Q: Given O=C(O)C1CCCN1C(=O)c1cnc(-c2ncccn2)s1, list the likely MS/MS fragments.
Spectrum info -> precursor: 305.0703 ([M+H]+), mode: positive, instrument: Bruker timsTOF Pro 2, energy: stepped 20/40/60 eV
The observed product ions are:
* 70.0657	83 = C4H8N+
* 79.0295	42 = C4H3N2+
* 106.0409	83
* 122.0610	217
* 123.0022	42 = C5H3N2S+
* 162.0127	220 = C7H4N3S+
* 164.0285	174 = C7H6N3S+
* 190.0074	270 = C8H4N3OS+
* 261.0803	243 = C12H13N4OS+
* 305.0706	999 = C13H13N4O3S+
